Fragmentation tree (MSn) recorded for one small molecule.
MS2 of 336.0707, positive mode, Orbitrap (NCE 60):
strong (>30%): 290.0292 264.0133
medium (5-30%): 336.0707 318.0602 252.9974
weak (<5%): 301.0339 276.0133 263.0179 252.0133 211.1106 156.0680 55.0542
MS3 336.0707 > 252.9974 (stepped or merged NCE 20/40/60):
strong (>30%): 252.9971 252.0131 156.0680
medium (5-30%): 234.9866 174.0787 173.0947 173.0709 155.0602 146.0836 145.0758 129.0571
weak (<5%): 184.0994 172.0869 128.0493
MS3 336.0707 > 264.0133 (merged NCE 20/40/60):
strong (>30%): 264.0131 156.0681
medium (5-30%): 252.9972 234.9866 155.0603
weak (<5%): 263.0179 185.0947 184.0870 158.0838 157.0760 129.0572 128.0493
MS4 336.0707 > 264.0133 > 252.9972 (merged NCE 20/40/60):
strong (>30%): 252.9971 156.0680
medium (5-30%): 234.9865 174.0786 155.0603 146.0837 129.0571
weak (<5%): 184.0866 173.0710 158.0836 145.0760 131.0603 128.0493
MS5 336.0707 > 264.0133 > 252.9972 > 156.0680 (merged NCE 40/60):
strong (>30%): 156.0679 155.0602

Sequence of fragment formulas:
C15H19BrN3O+ -(C4H8O)-> C11H11BrN3+
Adduct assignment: [M+H]+. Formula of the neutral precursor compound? C15H18BrN3O. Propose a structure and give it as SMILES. Cc1nc2nc(N3CCC(O)CC3)ccc2c(C)c1Br. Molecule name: 1-(6-bromo-5,7-dimethyl-1,8-naphthyridin-2-yl)piperidin-4-ol.
